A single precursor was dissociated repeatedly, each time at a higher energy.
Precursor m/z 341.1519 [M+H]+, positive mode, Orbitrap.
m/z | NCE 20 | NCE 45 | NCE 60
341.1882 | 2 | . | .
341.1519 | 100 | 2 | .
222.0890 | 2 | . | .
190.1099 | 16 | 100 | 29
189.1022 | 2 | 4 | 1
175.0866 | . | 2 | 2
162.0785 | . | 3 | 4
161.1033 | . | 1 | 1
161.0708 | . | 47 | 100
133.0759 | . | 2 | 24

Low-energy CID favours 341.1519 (C16H25N2O4S+), whereas high-energy CID favours 161.0708 (C9H9N2O+).
Fragments: 190.1099 C11H14N2O+; 161.0708 C9H9N2O+; 133.0759 C8H9N2+
Formula: C16H24N2O4S
Smiles: N(c1ccc2c(c1)CCC(=O)N2CC)S(=O)(=O)CCOC(C)C
